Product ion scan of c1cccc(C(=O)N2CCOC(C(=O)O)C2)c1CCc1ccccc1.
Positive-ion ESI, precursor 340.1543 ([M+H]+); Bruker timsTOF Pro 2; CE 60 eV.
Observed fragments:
m/z  相対強度  帰属
77.039  131  C6H5+
91.055  134  C7H7+
103.055  999  C8H7+
131.050  57  C9H7O+
165.070  104
166.077  69
191.086  71  C15H11+
194.073  53
Collision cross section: 174.3
